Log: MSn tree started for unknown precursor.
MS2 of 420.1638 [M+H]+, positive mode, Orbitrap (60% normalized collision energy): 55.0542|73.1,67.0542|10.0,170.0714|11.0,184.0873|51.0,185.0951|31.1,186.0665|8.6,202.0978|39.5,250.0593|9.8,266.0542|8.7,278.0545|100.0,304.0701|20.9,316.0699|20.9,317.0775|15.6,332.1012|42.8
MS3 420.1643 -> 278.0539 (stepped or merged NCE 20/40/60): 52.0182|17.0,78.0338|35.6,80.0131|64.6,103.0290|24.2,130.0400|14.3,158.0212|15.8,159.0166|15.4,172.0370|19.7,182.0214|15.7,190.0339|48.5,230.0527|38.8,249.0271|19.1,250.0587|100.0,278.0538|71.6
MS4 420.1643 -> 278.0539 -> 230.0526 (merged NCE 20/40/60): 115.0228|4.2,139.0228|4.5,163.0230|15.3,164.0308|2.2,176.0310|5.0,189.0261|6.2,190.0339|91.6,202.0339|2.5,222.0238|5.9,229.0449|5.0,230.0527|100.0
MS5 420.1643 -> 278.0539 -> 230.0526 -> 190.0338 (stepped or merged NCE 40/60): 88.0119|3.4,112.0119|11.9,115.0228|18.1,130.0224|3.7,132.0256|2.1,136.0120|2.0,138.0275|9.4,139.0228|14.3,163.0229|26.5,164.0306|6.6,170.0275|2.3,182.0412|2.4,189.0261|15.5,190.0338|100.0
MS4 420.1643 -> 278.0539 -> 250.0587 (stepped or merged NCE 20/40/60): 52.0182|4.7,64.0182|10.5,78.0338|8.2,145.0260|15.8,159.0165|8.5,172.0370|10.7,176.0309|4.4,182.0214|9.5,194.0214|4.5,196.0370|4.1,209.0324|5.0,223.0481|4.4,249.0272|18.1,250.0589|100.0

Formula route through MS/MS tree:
C20H21F3N5O2+ -(C7H14N2O)-> C13H7F3N3O+ -(CO)-> C12H7F3N3+
1. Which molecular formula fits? C20H20F3N5O2
2. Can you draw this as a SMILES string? CC(NCc1nc2ccc(Oc3cc(F)c(F)c(F)c3)nc2n1C1CCC1)C(N)=O
